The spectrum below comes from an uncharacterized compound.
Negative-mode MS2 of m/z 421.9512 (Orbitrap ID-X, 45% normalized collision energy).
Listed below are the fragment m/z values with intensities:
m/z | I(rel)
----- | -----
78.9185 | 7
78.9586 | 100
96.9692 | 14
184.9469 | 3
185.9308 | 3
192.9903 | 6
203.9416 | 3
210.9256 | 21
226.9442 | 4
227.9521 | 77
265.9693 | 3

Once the [M-H]- adduct is accounted for, M = 421.9512 + 1.0073 = 422.9585 Da.
The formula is C10H11BrN5O7P (+1.3 ppm, RDBE 8).
So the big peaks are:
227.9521 C5H3BrN5O-, loss of C5H7O6P
210.9256 C5BrN4O-, loss of C5H10NO6P
192.9903 C5H6O6P-, loss of C5H4BrN5O
96.9692 H2O4P-, loss of C10H8BrN5O3; dihydrogen phosphate
78.9586 O3P-, loss of C10H10BrN5O4; metaphosphate
78.9185 Br-, loss of C10H10N5O7P; bromide
Class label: Cyclic purine nucleotides
Pretty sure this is Nc1nc(=O)c2nc(Br)n(C3OC4COP(=O)(O)OC4C3O)c2[nH]1 - formula checks out as C10H11BrN5O7P.
